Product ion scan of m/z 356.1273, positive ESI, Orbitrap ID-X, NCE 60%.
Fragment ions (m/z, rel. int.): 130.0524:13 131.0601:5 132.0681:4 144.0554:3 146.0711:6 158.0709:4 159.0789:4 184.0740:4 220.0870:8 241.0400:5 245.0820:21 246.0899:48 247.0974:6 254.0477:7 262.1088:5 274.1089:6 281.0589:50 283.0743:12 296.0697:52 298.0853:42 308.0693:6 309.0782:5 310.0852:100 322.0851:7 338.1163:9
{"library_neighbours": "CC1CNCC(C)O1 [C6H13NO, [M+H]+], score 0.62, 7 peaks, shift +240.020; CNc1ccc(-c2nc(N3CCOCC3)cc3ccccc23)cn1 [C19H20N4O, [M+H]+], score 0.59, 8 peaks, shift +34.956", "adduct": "[M+H]+", "formula": "C18H18ClN5O", "fragments": "310.0852 C16H13ClN5+; 296.0697 C15H11ClN5+; 281.0589 C15H10ClN4+", "class": "Benzenoids > Benzene and substituted derivatives > Aniline and substituted anilines", "smiles": "OCCCNc1cc(-c2ccnc(Nc3cccc(Cl)c3)n2)ccn1"}
